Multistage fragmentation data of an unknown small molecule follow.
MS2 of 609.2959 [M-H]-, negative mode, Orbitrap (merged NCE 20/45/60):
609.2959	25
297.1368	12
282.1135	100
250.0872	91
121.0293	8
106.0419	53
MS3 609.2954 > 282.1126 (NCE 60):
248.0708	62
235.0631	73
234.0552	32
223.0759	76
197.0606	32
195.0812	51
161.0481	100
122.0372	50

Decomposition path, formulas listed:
C37H41N2O6- -(C20H25NO3)-> C17H16NO3-
- Formula: C37H42N2O6
- Any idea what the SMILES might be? COc1cc2c(cc1OC)C(Cc1ccc(O)c(Oc3cc4c(cc3OC)CCN(C)C4Cc3ccc(O)cc3)c1)N(C)CC2
- Name: Liensinine
